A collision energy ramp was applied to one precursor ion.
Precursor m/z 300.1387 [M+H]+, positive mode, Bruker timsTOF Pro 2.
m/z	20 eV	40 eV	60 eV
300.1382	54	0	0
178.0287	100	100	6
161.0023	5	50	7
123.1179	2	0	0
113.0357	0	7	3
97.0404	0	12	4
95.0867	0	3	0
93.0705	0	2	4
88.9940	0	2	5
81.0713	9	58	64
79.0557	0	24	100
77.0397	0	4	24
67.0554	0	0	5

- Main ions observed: 161.0023 C4H5N2O3S+, 97.0404 C4H5N2O+, 81.0713 C6H9+, 79.0557 C6H7+, 77.0397 C6H5+
- Based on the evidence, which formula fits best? C13H21N3O3S
- Name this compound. 3-amino-N-(dicyclobutylmethyl)-5-methyl-1,2-oxazole-4-sulfonamide
- Deduced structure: Cc1onc(N)c1S(=O)(=O)NC(C1CCC1)C1CCC1
